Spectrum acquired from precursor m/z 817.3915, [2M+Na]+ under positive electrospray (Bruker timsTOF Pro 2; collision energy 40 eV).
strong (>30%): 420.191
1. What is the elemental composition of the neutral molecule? C22H27N3O4
